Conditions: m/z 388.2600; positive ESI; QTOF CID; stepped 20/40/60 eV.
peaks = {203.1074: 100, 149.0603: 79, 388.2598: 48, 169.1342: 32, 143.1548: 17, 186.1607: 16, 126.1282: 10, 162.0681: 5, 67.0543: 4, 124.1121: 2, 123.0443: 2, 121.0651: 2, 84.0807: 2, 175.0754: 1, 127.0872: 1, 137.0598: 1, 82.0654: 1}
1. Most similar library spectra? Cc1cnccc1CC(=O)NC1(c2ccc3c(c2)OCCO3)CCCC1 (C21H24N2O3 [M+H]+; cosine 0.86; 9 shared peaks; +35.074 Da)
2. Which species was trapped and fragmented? [M+H]+
3. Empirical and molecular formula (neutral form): C22H33N3O3
4. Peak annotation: 203.1074 C13H15O2+, 186.1607 C9H20N3O+, 169.1342 C9H17N2O+, 149.0603 C9H9O2+, 143.1548 C8H19N2+, 126.1282 C8H16N+, 67.0543 C5H7+
5. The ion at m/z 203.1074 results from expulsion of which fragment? C9H19N3O
6. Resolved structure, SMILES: CCCN1CCC(CNC(=O)NC2(c3ccc4c(c3)OCCO4)CCCC2)C1
